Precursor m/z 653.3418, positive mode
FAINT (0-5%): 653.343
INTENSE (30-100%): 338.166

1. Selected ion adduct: [2M+Na]+
2. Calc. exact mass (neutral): 315.1758
3. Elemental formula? C15H23F2N3O2
4. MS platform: Bruker timsTOF Pro 2
5. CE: stepped 20/40/60 eV
6. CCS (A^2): 261.3
